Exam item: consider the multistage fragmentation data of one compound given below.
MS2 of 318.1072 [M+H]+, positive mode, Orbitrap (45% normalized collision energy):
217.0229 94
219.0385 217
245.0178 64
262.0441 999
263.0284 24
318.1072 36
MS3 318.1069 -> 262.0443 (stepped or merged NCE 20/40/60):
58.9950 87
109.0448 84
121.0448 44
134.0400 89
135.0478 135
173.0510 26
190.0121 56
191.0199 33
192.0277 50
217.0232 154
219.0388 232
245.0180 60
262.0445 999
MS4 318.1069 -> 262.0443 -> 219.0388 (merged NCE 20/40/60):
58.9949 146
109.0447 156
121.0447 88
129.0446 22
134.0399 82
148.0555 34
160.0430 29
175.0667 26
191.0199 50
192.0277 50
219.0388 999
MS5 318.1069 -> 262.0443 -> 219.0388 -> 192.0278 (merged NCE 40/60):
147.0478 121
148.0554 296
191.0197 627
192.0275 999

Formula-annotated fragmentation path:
C16H17FN3OS+ -(C4H8)-> C12H9FN3OS+ -(CHNO)-> C11H8FN2S+ -(CHN)-> C10H7FNS+
Question: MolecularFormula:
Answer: C16H16FN3OS
Question: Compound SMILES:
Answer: CC(C)(C)NC(=O)c1csc2nc(-c3ccc(F)cc3)cn12
